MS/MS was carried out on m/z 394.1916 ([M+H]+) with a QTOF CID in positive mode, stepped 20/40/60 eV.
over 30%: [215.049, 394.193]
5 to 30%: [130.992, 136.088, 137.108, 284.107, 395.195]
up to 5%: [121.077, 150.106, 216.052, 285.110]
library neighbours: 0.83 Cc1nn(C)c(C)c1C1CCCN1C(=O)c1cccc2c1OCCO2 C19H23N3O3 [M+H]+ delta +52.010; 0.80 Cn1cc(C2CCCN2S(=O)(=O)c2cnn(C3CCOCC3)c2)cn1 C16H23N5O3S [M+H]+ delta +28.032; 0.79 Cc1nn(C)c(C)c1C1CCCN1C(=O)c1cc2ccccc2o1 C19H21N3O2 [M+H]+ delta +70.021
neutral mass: 393.1835
formula: C18H27N5O3S
fragments: 284.107 C12H18N3O3S+; 136.088 C7H10N3+; 130.992 C3H3N2O2S+
name: 1,3,5-trimethyl-4-(1-{[1-(oxan-4-yl)-1H-pyrazol-4-yl]sulfonyl}pyrrolidin-2-yl)-1H-pyrazole
smiles: Cc1nn(C)c(C)c1C1CCCN1S(=O)(=O)c1cnn(C2CCOCC2)c1
